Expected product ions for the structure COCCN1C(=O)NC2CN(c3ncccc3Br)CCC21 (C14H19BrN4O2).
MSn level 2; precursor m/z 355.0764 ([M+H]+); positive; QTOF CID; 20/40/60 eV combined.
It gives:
151.087 (15), 155.945 (14), 157.077 (13), 184.971 (20), 210.980 (14), 237.003 (62), 323.051 (50), 355.077 (100)
Ion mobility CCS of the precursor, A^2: 162.3
